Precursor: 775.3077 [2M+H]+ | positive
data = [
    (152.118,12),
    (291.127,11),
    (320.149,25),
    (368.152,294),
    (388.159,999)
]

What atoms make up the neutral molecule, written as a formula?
C19H19F2N5O2
For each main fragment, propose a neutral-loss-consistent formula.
368.152 C19H19FN5O2+
Number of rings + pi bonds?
12
Please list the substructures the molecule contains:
amide; benzene ring; pyrrolidine; pyrazole
What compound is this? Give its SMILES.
Cn1cc(C2CCN(C(=O)c3c[nH]nc3-c3cccc(OC(F)F)c3)C2)cn1
So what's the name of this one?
4-(1-{3-[3-(difluoromethoxy)phenyl]-1H-pyrazole-4-carbonyl}pyrrolidin-3-yl)-1-methyl-1H-pyrazole
Which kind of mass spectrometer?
Bruker timsTOF Pro 2
Which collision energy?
40 eV
CCS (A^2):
263.6
